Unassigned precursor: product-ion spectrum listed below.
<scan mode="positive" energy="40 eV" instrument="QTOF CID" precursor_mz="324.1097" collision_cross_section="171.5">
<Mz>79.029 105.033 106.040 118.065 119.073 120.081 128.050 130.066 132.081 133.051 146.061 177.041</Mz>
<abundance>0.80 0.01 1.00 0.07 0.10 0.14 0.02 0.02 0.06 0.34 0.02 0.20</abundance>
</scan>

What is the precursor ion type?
[M+H]+
Suggest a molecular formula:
C16H13N5O3
Please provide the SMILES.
N1(C(=O)Cn2c(-c3ncccn3)noc2=O)CCc2ccccc21
